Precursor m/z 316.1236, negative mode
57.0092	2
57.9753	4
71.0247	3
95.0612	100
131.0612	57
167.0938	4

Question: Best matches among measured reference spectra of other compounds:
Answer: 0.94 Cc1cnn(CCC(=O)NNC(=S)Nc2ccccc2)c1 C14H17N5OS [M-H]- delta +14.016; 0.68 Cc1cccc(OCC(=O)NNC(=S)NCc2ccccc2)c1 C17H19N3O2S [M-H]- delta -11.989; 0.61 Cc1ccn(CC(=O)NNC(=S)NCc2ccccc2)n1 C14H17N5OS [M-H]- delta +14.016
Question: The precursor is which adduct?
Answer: [M-H]-
Question: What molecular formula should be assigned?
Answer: C15H19N5OS
Question: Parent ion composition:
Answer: C15H18N5OS-
Question: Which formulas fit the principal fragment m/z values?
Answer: 167.0938 C7H11N4O-; 95.0612 C5H7N2-; 71.0247 C2H3N2O-; 57.9753 CNS-
Question: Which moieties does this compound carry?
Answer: amide; aniline nitrogen; benzene ring; pyrazole
Question: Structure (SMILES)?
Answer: Cc1cccc(NC(=S)NNC(=O)Cn2nc(C)cc2C)c1
Question: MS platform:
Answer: Orbitrap ID-X
Question: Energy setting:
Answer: 60% (normalized)
